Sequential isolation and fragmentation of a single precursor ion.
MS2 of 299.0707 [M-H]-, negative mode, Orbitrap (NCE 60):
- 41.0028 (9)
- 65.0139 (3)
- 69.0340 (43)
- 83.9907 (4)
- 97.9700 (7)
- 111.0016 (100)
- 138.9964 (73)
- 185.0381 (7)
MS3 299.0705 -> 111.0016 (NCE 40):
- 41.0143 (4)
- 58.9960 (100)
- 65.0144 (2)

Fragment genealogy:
C12H15N2O5S- -(C8H12O5)-> C4H3N2S-
1. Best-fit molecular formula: C12H16N2O5S
2. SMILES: CCOC(=O)c1sc(NC(=O)CCCC(=O)O)nc1C
